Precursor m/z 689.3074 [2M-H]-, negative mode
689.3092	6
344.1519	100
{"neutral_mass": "345.1576", "formula": "C19H23NO5", "fragments": "344.1519 C19H22NO5-", "smiles": "O=C(O)C12CCC(C(=O)NCc3ccc4c(c3)OCCCO4)(CC1)C2", "instrument": "Bruker timsTOF Pro 2", "collision_energy": "20/40/60 eV combined", "ccs": "255.2"}
